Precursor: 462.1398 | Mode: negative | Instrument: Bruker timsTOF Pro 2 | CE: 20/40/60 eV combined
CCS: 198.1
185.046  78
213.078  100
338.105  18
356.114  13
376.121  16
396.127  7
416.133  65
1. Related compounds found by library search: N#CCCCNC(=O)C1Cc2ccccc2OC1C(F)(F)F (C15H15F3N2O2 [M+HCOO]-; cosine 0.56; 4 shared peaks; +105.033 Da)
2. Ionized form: [M+HCOO]-
3. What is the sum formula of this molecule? C20H18F3N5O2
4. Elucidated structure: CCn1c(=O)c2ccccc2n2c(CNc3ccccc3OCC(F)(F)F)nnc12
